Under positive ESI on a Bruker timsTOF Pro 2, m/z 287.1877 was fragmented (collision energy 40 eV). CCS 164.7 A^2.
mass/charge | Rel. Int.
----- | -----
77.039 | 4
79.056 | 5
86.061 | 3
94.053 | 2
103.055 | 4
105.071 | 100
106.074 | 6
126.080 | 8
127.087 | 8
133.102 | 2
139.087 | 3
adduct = [M+H]+
fragments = 105.071 C8H9+, 79.056 C6H7+, 77.039 C6H5+
formula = C16H22N4O
smiles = Cc1cccc(CC(C)NC2COCC2n2ccnn2)c1
